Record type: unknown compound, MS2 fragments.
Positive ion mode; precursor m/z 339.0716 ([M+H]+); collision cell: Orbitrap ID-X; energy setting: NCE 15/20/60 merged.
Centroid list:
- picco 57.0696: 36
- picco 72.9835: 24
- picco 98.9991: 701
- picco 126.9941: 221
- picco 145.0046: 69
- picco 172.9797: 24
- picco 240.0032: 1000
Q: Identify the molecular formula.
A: C13H14ClF3N2O3
Q: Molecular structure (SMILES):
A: CCC(C)NC(=O)NC1(C(F)(F)F)Oc2ccc(Cl)cc2O1
